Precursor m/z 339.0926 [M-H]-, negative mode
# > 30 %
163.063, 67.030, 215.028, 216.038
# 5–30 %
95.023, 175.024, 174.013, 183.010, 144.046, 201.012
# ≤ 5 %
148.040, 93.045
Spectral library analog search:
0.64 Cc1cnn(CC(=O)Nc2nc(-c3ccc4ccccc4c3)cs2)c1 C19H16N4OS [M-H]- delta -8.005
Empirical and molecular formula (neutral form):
C17H16N4O2S
Major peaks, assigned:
216.038 C11H8N2OS-, 215.028 C11H7N2OS-, 67.030 C3H3N2-
Report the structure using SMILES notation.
c12ccc(-c3csc(NC(=O)C(C)n4ccnc4)n3)cc1CCO2
Which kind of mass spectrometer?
Bruker timsTOF Pro 2
Collision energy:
60 eV
Collision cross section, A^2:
189.2
